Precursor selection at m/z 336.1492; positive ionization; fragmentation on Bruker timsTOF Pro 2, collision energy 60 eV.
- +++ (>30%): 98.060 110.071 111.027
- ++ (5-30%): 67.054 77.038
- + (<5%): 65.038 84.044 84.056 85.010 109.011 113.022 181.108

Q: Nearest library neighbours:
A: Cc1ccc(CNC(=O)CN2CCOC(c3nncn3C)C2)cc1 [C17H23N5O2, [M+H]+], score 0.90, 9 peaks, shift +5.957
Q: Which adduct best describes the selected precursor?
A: [M+H]+
Q: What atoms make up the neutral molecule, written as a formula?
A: C15H21N5O2S
Q: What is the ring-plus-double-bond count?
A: 8
Q: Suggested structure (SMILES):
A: O1CCN(CC(=O)NC(C)c2cccs2)CC1c1nncn1C
